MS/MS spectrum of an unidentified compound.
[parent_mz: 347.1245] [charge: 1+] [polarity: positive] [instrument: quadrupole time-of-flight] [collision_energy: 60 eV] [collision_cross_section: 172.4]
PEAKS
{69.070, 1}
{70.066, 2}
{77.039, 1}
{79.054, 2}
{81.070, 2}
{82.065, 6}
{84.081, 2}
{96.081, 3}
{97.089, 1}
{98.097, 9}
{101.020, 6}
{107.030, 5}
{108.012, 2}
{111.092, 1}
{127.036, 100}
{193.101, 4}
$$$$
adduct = [M+H]+
formula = C15H20F2N2O3S
smiles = CS(=O)(=O)NCC1CCCN(C(=O)Cc2cc(F)ccc2F)C1
